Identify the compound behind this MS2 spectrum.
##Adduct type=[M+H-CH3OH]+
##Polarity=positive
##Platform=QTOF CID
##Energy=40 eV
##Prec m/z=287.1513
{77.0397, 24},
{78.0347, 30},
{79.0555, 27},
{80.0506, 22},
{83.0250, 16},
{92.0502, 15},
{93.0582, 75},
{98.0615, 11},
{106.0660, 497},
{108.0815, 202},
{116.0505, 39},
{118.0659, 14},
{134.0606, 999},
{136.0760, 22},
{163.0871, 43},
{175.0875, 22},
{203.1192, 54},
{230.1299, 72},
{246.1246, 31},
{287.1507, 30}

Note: [M+H-CH3OH]+ assumed; M = 287.1513 + 31.0189 = 318.1702 Da.
10 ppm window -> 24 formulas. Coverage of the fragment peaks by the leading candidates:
C9H22N10OS +1.1 ppm, 99%
C16H22N4O3 +3.3 ppm, 100%
C10H23N8O2P +6.5 ppm, 100%
C9H19FN10O2 +8.1 ppm, 100%
Parsimony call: C16H22N4O3 (+3.3 ppm, RDBE 8) beats C10H23N8O2P, which covers the fragments equally but needs more heteroatom kinds.
Annotated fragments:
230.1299 C13H16N3O+, loss of C2H3NO
134.0606 C8H8NO+, loss of C7H11N3O
116.0505 C8H6N+, loss of C7H13N3O2
108.0815 C7H10N+, loss of C8H9N3O2
106.0660 C7H8N+, loss of C8H11N3O2
93.0582 C6H7N+, loss of C9H12N3O2
These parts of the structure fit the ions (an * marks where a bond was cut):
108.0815 *C1CCN(C(*)C)CC1
Correct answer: COC(=O)c1oc(C(C)N2CCC(c3nnc[nH]3)CC2)cc1C with formula C16H22N4O3
